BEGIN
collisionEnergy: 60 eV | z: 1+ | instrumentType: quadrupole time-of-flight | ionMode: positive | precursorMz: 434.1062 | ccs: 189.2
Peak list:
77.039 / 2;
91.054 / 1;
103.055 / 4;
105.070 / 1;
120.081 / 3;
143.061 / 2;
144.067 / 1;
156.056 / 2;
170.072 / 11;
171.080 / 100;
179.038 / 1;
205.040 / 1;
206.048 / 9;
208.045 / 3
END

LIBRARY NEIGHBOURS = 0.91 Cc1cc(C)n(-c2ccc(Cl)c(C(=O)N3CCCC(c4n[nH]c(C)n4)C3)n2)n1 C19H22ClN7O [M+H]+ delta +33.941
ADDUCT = [M+H]+
FORMULA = C19H20ClN5O3S
GROUPS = amide; sulfonamide; benzene ring; pyridine; pyrazole; aryl chloride
SMILES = C(CNC(=O)c1nc(-n2nc(C)cc2C)ccc1Cl)c1ccc(S(N)(=O)=O)cc1
